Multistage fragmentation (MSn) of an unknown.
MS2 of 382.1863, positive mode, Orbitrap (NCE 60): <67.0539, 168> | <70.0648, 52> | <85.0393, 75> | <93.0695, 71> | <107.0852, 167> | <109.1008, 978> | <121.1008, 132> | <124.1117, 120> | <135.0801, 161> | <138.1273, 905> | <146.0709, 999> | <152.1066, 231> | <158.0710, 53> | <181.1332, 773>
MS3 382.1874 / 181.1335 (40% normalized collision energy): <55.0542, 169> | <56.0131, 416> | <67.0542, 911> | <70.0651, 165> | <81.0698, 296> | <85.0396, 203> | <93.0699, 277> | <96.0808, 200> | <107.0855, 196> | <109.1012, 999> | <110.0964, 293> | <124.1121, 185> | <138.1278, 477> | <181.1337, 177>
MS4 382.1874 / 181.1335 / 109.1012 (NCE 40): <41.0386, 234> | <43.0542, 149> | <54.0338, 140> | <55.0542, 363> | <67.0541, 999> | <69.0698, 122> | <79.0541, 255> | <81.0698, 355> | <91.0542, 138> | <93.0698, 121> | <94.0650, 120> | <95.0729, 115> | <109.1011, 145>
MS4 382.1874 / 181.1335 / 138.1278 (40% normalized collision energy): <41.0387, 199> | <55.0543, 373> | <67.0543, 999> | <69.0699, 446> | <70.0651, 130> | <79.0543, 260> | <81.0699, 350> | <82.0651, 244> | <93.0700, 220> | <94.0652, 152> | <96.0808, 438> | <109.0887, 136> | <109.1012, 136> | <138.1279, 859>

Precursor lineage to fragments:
C20H24N5O3+, minus C10H7N3O2 gives C10H17N2O+, minus C2H4N2O gives C8H13+
C20H24N5O3+, minus C10H7N3O2 gives C10H17N2O+, minus CHNO gives C9H16N+
adduct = [M+H]+
formula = C20H23N5O3
smiles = CC1CC(C)CC2(C1)NC(=O)N(CC(=O)Nc1ccc3nccnc3c1)C2=O
